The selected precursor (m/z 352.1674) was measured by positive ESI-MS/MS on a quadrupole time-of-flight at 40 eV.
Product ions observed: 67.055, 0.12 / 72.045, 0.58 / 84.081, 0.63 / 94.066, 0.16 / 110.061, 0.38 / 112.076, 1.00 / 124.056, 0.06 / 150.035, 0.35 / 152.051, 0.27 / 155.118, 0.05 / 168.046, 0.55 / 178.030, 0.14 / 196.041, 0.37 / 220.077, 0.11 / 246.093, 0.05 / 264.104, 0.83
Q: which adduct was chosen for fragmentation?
[M+H]+
Neutral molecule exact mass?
351.1594
Composition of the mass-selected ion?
C17H23FN3O4+
Major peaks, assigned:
264.104 C14H15FNO3+; 168.046 C8H7FNO2+; 112.076 C6H10NO+; 84.081 C5H10N+; 72.045 C3H6NO+
Composition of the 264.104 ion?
C14H15FNO3+
Which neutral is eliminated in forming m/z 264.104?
C3H8N2O
Are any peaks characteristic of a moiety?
84.081 = tetrahydropyridinium (piperidine type)
What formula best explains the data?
C17H22FN3O4
Compute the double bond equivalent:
8
Annotated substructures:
carboxylic acid, amide, urea, benzene ring, piperidine, aryl fluoride
SMILES:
Cc1cc(F)c(NC(=O)C2CCN(C(=O)N(C)C)CC2)cc1C(=O)O
